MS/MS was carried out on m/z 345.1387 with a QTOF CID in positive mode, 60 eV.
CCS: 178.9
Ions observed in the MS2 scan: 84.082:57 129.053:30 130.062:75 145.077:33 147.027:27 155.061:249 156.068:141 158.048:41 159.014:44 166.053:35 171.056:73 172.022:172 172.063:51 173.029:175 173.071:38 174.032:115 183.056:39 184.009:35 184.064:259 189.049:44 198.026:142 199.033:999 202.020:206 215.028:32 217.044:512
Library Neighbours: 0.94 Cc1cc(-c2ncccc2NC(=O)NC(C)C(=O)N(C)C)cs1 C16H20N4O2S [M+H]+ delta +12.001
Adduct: [M+H]+
Formula: C17H20N4O2S
Fragments: 217.044 C11H9N2OS+; 202.020 C10H6N2OS+; 199.033 C11H7N2S+; 198.026 C11H6N2S+; 184.064 C11H8N2O+; 173.029 C10H7NS+; 172.022 C10H6NS+; 130.062 C4H8N3O2+
Diagnostic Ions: 84.082 = tetrahydropyridinium (piperidine type)
Smiles: Cc1ccc(-c2ncccc2NC(=O)N2CCCC(C(N)=O)C2)s1
